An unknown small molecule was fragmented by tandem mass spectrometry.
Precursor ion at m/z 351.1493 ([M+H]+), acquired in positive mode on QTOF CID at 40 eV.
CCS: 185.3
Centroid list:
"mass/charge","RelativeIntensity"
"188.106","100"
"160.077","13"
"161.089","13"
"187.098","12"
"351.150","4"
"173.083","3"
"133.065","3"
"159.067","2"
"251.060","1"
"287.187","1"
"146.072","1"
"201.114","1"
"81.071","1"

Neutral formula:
C16H22N4O3S
Annotation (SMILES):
CCn1cnnc1-c1cccc(NS(=O)(=O)CC2CCCCO2)c1
